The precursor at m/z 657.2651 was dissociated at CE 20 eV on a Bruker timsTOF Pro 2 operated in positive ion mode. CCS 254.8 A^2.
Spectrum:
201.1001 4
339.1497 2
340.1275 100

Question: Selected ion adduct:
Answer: [2M+Na]+
Question: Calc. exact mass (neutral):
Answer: 317.1376
Question: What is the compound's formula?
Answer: C16H19N3O4
Question: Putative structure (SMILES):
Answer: C(C)Oc1cccc(C(=O)N2CCOCC2c2nnc(C)o2)c1
